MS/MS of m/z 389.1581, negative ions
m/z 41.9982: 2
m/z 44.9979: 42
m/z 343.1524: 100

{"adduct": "[M+HCOO]-", "formula": "C16H20N6O3", "fragments": "343.1524 C16H19N6O3-", "neutral_losses": "CH2O2 (formic acid from the adduct) to 343.1524", "groups": "amide, tertiary amine, pyridine, morpholine, pyrazole", "smiles": "NC(=O)c1ccc(C(=O)Nc2cnn(CCN3CCOCC3)c2)nc1", "instrument": "Orbitrap ID-X", "collision_energy": "NCE 15%"}
